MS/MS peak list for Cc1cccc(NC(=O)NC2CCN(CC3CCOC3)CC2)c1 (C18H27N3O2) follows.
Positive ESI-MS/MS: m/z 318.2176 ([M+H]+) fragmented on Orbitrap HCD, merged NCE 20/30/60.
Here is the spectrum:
m/z|Height
318.2172|100
217.1338|5
211.1443|29
185.1648|42
168.1383|16
139.0863|8
108.0806|2
98.0962|80
96.0804|4
83.0488|3
70.0648|22
69.0695|3
56.0492|10
55.0540|20
44.0493|8
